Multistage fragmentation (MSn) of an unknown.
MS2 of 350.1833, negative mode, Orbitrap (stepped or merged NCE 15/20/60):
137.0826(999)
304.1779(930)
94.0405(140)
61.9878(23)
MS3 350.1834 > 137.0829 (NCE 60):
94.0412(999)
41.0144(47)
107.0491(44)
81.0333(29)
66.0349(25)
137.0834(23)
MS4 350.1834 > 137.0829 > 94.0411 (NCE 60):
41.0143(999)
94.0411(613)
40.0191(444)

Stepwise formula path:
C16H24N5O4- -(C10H15NO4)-> C6H9N4- -(C2H5N)-> C4H4N3-
Q: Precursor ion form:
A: [M+HCOO]-
Q: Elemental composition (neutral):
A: C15H23N5O2
Q: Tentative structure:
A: CC(=O)NC1(C(=O)N2CCC(c3ncn[nH]3)C2)CCCCC1
